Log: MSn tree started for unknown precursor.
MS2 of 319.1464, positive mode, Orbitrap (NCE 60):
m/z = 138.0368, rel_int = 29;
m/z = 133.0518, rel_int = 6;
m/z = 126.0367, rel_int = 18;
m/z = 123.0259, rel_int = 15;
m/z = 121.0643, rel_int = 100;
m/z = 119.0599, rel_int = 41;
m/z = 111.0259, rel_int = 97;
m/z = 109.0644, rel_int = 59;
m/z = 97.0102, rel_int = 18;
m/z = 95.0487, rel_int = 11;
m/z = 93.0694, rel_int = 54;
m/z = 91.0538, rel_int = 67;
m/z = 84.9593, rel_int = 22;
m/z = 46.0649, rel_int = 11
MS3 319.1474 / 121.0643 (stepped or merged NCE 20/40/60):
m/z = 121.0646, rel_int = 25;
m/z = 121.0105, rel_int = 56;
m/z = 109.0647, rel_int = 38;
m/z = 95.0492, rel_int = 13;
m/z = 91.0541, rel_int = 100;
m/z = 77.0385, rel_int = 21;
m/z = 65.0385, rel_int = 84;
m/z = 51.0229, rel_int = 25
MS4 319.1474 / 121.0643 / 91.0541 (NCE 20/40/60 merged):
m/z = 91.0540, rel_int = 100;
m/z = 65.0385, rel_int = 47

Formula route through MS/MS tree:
C17H23N2O2S+, minus C9H14N2OS gives C8H9O+, minus CH2O gives C7H7+
1. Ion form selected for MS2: [M+H]+
2. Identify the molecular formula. C17H22N2O2S
3. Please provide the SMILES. Cc1ccccc1OCC(=O)NCC(c1cccs1)N(C)C
